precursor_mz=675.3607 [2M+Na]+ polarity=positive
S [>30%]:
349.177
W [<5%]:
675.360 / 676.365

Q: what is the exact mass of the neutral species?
326.1855
Chemical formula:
C17H22N6O
DBE:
10
Instrument:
Bruker timsTOF Pro 2
CE:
20/40/60 eV combined
CCS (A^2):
256.5
